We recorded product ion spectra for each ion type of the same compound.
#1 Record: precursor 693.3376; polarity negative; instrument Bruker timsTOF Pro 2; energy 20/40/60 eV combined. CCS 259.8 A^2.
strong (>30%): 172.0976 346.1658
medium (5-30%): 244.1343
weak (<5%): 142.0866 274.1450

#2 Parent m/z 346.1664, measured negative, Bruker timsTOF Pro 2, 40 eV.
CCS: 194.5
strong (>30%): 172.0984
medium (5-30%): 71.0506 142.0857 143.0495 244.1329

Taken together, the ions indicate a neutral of 347.1724 from 693.3376 as [2M-H]-; 347.1737 from 346.1664 as [M-H]-.
1. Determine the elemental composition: C19H25NO5
2. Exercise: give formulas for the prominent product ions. from the [2M-H]- precursor, 346.1658 C19H24NO5-, 244.1343 C15H18NO2-, 172.0976 C8H14NO3-, 142.0866 C7H12NO2-
3. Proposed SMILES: O=C(O)CCN(C(=O)CC1OCCc2ccccc21)C1CCOCC1
4. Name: 3-[2-(3,4-dihydro-1H-2-benzopyran-1-yl)-N-(oxan-4-yl)acetamido]propanoic acid
